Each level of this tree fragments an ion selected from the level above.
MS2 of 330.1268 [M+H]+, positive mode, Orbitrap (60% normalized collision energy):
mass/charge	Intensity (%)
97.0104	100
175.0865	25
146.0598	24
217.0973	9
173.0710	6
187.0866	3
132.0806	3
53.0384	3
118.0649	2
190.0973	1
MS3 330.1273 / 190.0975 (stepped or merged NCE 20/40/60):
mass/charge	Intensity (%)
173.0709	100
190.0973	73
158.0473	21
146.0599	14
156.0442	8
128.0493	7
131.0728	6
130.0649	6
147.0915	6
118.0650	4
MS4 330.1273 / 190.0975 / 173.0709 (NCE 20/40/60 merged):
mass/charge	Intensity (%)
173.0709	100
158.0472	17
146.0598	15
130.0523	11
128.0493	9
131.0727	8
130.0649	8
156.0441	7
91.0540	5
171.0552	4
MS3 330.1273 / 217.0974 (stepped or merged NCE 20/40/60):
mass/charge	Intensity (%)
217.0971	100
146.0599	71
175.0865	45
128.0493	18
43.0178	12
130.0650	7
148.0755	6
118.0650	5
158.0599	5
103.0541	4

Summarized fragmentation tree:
C17H20N3O2S+, minus C7H8OS gives C10H12N3O+, minus H3N gives C10H9N2O+
C17H20N3O2S+, minus C5H7NS gives C12H13N2O2+
1. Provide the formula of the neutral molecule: C17H19N3O2S
2. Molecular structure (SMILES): CC(=O)N1CCc2ccc(NC(=O)NCc3cccs3)cc2C1
